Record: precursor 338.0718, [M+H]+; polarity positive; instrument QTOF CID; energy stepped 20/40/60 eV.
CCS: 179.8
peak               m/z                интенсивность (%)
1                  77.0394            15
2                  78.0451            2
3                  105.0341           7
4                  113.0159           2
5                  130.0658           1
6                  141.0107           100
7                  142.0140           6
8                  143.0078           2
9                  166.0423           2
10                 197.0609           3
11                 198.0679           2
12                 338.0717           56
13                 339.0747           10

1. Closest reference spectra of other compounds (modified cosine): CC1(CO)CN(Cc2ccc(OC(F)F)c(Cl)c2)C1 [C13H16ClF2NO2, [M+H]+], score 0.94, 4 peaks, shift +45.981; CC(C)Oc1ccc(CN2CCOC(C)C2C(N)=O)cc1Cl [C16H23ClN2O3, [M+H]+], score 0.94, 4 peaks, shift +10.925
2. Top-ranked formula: C17H17Cl2NO2
3. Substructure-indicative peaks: 77.0394 = phenyl
4. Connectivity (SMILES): Oc1cccc(CN2CCOC(c3ccc(Cl)cc3)C2)c1Cl
